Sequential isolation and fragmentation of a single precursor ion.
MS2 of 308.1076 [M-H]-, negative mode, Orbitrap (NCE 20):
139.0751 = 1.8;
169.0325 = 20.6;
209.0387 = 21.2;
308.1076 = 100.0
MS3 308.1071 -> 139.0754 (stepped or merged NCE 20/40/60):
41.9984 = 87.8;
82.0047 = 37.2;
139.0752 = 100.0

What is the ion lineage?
C14H18N3O3S- -(C8H9O2S)-> C6H9N3O-
Formula	C14H19N3O3S
Smiles	CCc1ccccc1S(=O)(=O)Nc1nnc(C(C)(C)C)o1
